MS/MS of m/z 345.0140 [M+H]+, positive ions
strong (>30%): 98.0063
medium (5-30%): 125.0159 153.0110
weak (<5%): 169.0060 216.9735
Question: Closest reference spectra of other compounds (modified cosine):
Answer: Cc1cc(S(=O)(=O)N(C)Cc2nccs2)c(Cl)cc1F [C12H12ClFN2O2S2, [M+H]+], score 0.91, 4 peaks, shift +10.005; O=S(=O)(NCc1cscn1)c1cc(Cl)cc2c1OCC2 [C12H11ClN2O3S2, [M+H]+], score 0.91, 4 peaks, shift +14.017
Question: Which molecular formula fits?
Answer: C13H13ClN2O3S2
Question: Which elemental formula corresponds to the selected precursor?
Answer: C13H14ClN2O3S2+
Question: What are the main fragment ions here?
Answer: 125.0159 C7H6Cl+; 98.0063 C4H4NS+
Question: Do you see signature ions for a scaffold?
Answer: 125.0159 = chlorobenzyl
Question: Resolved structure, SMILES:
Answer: CN(Cc1nccs1)S(=O)(=O)c1cc(Cl)cc2c1OCC2
Question: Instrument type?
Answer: Bruker timsTOF Pro 2
Question: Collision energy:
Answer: 40 eV
Question: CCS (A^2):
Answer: 173.8
